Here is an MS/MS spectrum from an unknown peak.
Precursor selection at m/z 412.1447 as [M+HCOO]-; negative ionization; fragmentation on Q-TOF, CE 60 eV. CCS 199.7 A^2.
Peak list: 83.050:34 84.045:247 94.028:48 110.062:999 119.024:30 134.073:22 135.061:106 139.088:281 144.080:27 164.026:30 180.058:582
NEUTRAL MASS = 367.1463
FORMULA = C18H23ClFN3O2
GROUPS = amide, urea, benzene ring, aryl fluoride, aryl chloride
SMILES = CC(C)(CNC(=O)N1CC(NC(=O)C2CC2)C1)c1cccc(Cl)c1F
